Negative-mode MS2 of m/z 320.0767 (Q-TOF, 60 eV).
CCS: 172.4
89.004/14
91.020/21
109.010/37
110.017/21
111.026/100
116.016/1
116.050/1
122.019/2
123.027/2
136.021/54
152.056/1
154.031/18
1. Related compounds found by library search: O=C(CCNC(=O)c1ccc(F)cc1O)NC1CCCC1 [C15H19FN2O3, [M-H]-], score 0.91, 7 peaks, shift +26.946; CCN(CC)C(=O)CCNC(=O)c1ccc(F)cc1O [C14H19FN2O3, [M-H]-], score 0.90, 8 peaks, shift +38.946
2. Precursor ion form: [M-H]-
3. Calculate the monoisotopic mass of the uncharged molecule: 321.0835
4. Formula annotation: C16H16FNO3S
5. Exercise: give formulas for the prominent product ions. 154.031 C7H5FNO2-, 136.021 C7H3FNO-, 111.026 C6H4FO-, 110.017 C6H3FO-, 109.010 C6H2FO-, 89.004 C6HO-
6. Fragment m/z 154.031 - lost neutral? C9H10OS
7. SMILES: O=C(c1ccc(F)cc1O)N1CC(CO)C(c2ccsc2)C1
8. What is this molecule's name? 5-fluoro-2-[(3S,4R)-3-(hydroxymethyl)-4-(thiophen-3-yl)pyrrolidine-1-carbonyl]phenol
